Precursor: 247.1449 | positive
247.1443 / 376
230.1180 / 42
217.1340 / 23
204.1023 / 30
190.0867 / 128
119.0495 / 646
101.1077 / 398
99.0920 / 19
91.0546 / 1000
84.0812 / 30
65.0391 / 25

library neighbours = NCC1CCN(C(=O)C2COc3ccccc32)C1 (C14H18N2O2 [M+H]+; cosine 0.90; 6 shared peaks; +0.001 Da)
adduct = [M+H]+
formula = C14H18N2O2
precursor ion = C14H19N2O2+
fragments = 119.0495 C8H7O+, 101.1077 C5H13N2+, 91.0546 C7H7+
diagnostic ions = 91.0546 = benzyl/tropylium
smiles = CC1CNCCN1C(=O)C1COc2ccccc21
instrument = Bruker timsTOF Pro 2
collision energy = stepped 20/40/60 eV
